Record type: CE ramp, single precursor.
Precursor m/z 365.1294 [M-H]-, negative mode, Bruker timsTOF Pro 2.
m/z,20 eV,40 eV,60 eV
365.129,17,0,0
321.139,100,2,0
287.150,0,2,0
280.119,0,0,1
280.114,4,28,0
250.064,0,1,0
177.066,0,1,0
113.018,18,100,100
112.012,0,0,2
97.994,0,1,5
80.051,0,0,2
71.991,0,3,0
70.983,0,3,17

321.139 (C15H21N4O2S-) dominates at low energy and 113.018 (C4H5N2S-) at high energy.
Fragment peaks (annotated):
321.139 C15H21N4O2S-; 113.018 C4H5N2S-
Which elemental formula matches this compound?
C16H22N4O4S
Give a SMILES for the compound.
O=C(O)c1csc(CNC(=O)C2CCCN(C(=O)N3CCCC3)C2)n1
